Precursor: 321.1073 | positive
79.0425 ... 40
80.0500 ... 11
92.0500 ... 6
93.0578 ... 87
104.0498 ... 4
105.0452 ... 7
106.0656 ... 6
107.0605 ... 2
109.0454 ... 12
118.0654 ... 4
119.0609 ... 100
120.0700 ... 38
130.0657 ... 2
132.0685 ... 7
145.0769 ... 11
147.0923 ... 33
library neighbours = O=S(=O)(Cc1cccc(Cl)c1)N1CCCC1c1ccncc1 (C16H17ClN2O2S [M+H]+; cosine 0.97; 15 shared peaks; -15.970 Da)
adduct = [M+H]+
neutral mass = 320.0995
candidate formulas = C14H11F3N6 (+0.9 ppm), C16H17FN2O2S (+1.7 ppm), C21H14F2O (-3.9 ppm), C9H14F2N8OS (+6.5 ppm), C11H23F2O4PS (-7.0 ppm); 67 CHNOPSFCl formulas within 10 ppm
formula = C16H17FN2O2S
precursor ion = C16H18FN2O2S+
diagnostic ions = 109.0454 = fluorobenzyl
smiles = O=S(=O)(Cc1ccc(F)cc1)N1CCCC1c1ccncc1
name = 4-{1-[(4-fluorophenyl)methanesulfonyl]pyrrolidin-2-yl}pyridine
instrument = Bruker timsTOF Pro 2
collision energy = 60 eV
ccs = 170.2
